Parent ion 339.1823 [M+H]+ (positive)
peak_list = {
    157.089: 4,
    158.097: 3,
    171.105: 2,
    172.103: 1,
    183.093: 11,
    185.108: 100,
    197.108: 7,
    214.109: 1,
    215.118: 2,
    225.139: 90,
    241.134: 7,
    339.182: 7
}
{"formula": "C19H22N4O2", "smiles": "Cc1nc2ccccc2c(N2CC(O)C(Oc3cnn(C)c3)C2)c1C", "name": "(3R,4R)-1-(2,3-dimethylquinolin-4-yl)-4-[(1-methyl-1H-pyrazol-4-yl)oxy]pyrrolidin-3-ol", "instrument": "Bruker timsTOF Pro 2", "collision_energy": "40 eV", "ccs": "181.9"}
